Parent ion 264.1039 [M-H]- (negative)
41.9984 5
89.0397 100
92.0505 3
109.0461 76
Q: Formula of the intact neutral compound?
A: C14H16FNO3
Q: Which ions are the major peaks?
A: 109.0461 C7H6F-, 92.0505 C6H6N-, 89.0397 C7H5-, 41.9984 CNO-
Q: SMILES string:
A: Cc1ccc(C(=O)N2CCC(C)(C(=O)O)C2)c(F)c1
Q: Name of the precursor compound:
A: 1-(2-fluoro-4-methylbenzoyl)-3-methylpyrrolidine-3-carboxylic acid
Q: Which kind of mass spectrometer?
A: Orbitrap ID-X
Q: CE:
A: 60% (normalized)
